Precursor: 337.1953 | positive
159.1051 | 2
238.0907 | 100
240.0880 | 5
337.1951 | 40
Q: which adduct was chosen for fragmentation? [M+H]+. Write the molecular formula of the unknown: C18H28N2O2S. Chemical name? 1-[1-(4-methanesulfonylphenyl)piperidin-3-yl]azepane. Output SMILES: CS(=O)(=O)c1ccc(N2CCCC(N3CCCCCC3)C2)cc1. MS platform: Bruker timsTOF Pro 2. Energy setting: 20 eV. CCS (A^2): 184.7.
